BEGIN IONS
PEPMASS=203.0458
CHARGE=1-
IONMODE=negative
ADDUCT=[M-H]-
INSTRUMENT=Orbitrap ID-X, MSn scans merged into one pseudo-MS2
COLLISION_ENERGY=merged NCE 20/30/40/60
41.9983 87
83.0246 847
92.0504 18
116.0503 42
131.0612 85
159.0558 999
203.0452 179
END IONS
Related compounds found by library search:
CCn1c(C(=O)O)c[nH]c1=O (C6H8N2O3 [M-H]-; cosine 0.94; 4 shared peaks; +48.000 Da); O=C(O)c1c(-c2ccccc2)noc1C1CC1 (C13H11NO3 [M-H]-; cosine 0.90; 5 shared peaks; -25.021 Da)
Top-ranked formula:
C10H8N2O3
Major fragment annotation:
159.0558 C9H7N2O-, 131.0612 C8H7N2-, 83.0246 C3H3N2O-, 41.9983 CNO-
Detected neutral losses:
CO2 (carbon dioxide) to 159.0558
Which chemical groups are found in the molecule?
carboxylic acid, benzene ring, imidazole
Which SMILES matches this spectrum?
O=C(O)c1cccc(-n2cc[nH]c2=O)c1
